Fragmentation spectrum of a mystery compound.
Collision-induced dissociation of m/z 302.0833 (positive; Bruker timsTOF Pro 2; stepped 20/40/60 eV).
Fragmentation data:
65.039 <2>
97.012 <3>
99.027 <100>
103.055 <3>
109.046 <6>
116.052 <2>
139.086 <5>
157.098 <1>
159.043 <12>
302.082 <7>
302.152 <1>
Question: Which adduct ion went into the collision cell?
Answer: [M+H-H2O]+
Question: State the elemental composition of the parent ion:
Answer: C14H15F3NOS+
Question: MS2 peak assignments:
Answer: 159.043 C8H6F3+, 99.027 C5H7S+
Question: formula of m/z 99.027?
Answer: C5H7S+
Question: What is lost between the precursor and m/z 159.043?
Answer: C6H9NOS
Question: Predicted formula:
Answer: C14H16F3NO2S
Question: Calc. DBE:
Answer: 6
Question: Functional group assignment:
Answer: amide; alcohol; thioether; benzene ring; trifluoromethyl
Question: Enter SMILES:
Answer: O=C(Cc1ccc(C(F)(F)F)cc1)NCC1(O)CCSC1
Question: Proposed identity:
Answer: N-[(3-hydroxythiolan-3-yl)methyl]-2-[4-(trifluoromethyl)phenyl]acetamide
